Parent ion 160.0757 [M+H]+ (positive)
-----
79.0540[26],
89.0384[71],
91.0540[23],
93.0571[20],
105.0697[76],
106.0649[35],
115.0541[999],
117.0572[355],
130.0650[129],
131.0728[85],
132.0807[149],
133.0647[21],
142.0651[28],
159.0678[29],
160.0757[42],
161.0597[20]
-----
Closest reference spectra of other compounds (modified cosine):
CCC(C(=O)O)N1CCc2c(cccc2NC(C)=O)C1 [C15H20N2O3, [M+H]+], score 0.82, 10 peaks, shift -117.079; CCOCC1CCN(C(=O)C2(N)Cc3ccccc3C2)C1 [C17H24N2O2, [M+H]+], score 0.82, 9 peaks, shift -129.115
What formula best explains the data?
C10H9NO
Which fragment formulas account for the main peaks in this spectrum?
132.0807 C9H10N+, 131.0728 C9H9N+, 130.0650 C9H8N+, 115.0541 C9H7+
Give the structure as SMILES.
Nc1cccc(-c2ccco2)c1
Any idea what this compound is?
3-(furan-2-yl)aniline
Which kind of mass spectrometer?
Orbitrap ID-X
Collision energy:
NCE 45
